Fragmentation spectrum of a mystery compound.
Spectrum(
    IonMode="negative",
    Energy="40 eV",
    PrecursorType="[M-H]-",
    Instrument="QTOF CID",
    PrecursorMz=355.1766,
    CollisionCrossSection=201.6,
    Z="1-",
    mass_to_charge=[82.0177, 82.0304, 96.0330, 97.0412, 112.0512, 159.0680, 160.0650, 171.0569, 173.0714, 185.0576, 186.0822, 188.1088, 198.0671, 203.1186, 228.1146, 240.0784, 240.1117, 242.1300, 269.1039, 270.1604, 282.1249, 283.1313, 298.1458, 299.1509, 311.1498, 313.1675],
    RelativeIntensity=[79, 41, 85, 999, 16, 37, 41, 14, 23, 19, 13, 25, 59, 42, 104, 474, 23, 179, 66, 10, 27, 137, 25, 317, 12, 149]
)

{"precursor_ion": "C19H23N4O3-", "formula": "C19H24N4O3", "smiles": "CCCN1C(=O)CCc2cc(NC(C)C(=O)Nc3cc(C)on3)ccc21", "name": "N-(5-methyl-1,2-oxazol-3-yl)-2-[(2-oxo-1-propyl-1,2,3,4-tetrahydroquinolin-6-yl)amino]propanamide"}
